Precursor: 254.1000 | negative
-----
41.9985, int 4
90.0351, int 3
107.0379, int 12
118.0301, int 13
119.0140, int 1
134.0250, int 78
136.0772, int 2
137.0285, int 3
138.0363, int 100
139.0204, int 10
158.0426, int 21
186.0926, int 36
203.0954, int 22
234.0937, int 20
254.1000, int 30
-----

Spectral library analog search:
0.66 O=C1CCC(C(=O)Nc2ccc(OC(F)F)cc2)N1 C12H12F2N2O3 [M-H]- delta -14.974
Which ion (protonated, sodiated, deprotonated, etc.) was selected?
[M-H]-
Composition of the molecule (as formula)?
C13H15F2NO2
Assign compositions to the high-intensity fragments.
203.0954 C12H13NO2-, 186.0926 C12H12NO-, 158.0426 C7H6F2NO-, 138.0363 C7H5FNO-, 134.0250 C7H4NO2-
Top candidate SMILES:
O=C(Nc1ccc(OC(F)F)cc1)C1CCCC1
Instrument:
Orbitrap ID-X
Energy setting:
NCE 45%
